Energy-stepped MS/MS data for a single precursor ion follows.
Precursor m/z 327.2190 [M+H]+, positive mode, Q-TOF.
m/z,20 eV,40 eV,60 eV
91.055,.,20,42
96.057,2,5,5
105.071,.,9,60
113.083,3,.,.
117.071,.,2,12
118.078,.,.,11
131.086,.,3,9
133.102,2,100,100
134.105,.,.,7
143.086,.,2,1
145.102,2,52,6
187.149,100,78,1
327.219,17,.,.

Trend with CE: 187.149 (C14H19+) dominant early, 133.102 (C10H13+) dominant late.
fragments	187.149 C14H19+, 145.102 C11H13+, 133.102 C10H13+, 118.078 C9H10+, 117.071 C9H9+, 105.071 C8H9+, 91.055 C7H7+
formula	C19H26N4O
smiles	CC(C)c1ccc(C2(C(=O)NC(C)c3nc[nH]n3)CCCC2)cc1
